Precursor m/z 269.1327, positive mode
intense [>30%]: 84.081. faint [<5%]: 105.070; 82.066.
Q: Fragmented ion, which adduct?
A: [M+H]+
Q: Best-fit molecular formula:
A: C13H20N2O2S
Q: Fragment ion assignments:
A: 105.070 C8H9+, 84.081 C5H10N+
Q: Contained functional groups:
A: secondary amine; sulfonamide; benzene ring; piperidine
Q: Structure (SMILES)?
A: CCc1ccccc1S(=O)(=O)NC1CCCNC1
Q: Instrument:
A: Bruker timsTOF Pro 2
Q: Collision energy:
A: 40 eV
Q: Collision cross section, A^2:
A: 162.5
